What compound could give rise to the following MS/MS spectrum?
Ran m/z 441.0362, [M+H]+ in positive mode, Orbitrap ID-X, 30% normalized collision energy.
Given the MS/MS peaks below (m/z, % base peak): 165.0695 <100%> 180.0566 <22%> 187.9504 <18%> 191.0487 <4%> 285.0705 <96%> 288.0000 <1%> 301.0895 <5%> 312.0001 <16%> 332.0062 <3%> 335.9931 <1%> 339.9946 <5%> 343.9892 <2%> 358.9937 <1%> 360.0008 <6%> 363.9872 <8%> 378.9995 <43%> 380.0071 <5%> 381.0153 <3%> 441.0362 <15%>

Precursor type [M+H]+; M(neutral) = 441.0362 - 1.0073 = 440.0289 Da.
Elemental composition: C17H15BrF2N4O3, -1.4 ppm, RDBE 11.
Subformula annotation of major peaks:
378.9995 C15H10BrF2N4O+, loss of C2H6O2
301.0895 C15H11F2N4O+, loss of C2H5BrO2
187.9504 C6H4BrFN+, loss of C11H12FN3O3
180.0566 C8H7FN3O+, loss of C9H9BrFNO2
Which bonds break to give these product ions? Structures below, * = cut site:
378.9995 *NC(=O)c1cc2c(ncn2C)c(F)c1Nc1ccc(Br)cc1F
301.0895 *NC(=O)c1cc2c(ncn2C)c(F)c1Nc1ccc(*)cc1F
187.9504 *Nc1ccc(Br)cc1F
Name: Binimetinib; Formula: C17H15BrF2N4O3; SMILES: C(=O)(NOCCO)c1cc2c(ncn2C)c(F)c1Nc1ccc(Br)cc1F
